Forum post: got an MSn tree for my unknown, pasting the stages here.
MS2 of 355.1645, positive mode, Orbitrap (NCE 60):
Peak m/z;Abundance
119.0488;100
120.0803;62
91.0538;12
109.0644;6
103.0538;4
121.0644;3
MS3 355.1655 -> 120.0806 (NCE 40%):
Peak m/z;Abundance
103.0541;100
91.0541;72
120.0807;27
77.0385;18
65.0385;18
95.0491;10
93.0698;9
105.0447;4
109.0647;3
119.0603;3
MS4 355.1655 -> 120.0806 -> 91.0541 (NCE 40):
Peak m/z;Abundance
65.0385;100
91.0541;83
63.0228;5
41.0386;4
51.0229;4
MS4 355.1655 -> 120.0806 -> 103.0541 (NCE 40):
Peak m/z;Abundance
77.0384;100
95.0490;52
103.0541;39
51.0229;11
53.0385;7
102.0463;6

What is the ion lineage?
C20H23N2O4+ -(C12H13NO4)-> C8H10N+ -(CH3N)-> C7H7+
C20H23N2O4+ -(C12H13NO4)-> C8H10N+ -(H3N)-> C8H7+
Question: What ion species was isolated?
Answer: [M+H]+
Question: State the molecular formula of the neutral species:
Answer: C20H22N2O4
Question: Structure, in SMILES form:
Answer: COC(=O)C(Cc1ccccc1)NC(=O)CNC(=O)c1ccc(C)cc1
